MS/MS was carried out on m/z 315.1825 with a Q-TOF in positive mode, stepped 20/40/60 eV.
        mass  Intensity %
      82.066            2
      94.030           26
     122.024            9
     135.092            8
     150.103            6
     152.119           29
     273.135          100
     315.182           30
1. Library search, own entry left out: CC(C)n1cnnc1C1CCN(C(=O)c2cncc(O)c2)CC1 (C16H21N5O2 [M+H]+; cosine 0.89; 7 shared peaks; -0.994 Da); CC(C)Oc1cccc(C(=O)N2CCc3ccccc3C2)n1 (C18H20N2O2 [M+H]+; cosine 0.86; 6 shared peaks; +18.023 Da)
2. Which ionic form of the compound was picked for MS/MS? [M+H]+
3. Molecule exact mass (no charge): 314.1743
4. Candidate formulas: C17H22N4O2 (+3.0 ppm), C12H22F4N4O (+7.2 ppm), C14H28F2O3S (+8.0 ppm); 28 CHNOPSFCl formulas within 10 ppm
5. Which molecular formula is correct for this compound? C17H22N4O2
6. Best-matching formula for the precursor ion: C17H23N4O2+
7. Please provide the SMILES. CC(C)Oc1cccc(C(=O)N2CCC(c3ncc[nH]3)CC2)n1
8. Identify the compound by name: 2-[4-(1H-imidazol-2-yl)piperidine-1-carbonyl]-6-(propan-2-yloxy)pyridine
